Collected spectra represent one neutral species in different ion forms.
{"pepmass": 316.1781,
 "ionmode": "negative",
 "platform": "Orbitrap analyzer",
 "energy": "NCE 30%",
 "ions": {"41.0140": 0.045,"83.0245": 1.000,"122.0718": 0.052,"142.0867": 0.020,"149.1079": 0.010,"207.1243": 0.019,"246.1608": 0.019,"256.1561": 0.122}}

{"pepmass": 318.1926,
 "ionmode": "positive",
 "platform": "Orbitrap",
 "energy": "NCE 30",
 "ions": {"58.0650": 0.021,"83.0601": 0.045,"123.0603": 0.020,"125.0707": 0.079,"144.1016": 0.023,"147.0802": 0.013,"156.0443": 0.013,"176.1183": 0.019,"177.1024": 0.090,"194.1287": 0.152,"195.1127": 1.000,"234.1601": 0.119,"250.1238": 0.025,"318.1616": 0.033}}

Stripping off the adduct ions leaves 317.1854 from 316.1781 as [M-H]-; 317.1853 from 318.1926 as [M+H]+.
{"formula": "C16H23N5O2", "fragments": "from the [M+H]+ precursor, 234.1601 C13H20N3O+; 194.1287 C10H16N3O+; 177.1024 C10H13N2O+; 125.0707 C6H9N2O+; 83.0601 C4H7N2+", "smiles": "Cc1nc(C(C)(C)NC(=O)c2cc(C3CCCCC3)[nH]n2)no1"}
